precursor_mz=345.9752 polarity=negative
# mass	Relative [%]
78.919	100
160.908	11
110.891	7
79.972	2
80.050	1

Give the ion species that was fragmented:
[M-H]-
Formula:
C12H14BrNO4S
Degrees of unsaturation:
6
Identity:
1-(4-bromothiophene-2-carbonyl)-2-(methoxymethyl)pyrrolidine-2-carboxylic acid
Connectivity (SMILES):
COCC1(C(=O)O)CCCN1C(=O)c1cc(Br)cs1
Instrument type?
Bruker timsTOF Pro 2
CE:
60 eV
Collision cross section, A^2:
165.8
